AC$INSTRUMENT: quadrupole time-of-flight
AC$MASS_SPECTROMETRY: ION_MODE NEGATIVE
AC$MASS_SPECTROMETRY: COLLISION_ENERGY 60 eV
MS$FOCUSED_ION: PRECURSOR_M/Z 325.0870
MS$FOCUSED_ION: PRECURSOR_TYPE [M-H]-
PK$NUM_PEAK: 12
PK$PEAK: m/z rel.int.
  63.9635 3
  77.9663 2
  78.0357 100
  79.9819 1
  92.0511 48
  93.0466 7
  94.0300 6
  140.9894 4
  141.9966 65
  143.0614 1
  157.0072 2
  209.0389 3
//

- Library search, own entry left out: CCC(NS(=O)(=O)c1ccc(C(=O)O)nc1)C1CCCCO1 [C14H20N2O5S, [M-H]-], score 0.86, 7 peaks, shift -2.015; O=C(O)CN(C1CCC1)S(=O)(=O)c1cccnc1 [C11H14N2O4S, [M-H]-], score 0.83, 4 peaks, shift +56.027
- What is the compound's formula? C14H18N2O5S
- Which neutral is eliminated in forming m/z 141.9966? C9H13NO3
- Does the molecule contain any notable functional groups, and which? carboxylic acid, sulfonamide, pyridine
- What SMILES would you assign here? C=CCC1(NS(=O)(=O)c2ccc(C(=O)O)nc2)CCOCC1
